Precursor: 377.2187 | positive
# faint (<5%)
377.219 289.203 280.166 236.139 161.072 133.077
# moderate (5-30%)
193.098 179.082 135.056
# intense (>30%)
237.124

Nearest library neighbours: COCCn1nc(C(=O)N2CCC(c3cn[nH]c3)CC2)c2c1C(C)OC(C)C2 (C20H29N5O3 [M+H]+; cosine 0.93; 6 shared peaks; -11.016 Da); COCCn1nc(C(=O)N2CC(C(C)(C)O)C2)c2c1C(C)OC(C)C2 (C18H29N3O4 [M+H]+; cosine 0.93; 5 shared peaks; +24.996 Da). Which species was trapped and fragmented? [M+H]+. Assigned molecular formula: C19H28N4O4. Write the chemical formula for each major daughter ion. 237.124 C12H17N2O3+; 193.098 C10H13N2O2+; 135.056 C7H7N2O+. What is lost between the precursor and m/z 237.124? C7H12N2O. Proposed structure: O=C1CN(C(=O)c2nn(CCOC)c3c2CC(C)OC3C)CCN1C1CC1. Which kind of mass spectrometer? Bruker timsTOF Pro 2. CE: 40 eV. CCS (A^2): 189.9.
